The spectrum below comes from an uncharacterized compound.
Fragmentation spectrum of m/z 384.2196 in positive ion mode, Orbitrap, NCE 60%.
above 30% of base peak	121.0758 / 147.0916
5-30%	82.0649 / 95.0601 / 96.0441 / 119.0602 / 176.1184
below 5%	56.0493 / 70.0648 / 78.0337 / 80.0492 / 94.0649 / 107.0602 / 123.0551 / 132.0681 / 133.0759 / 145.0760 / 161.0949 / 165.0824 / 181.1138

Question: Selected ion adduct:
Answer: [M+H]+
Question: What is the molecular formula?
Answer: C21H26FN5O
Question: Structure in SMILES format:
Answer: n1ccccc1N1CCN(CC(=O)N2CCCN(C)c3cc(F)ccc32)CC1
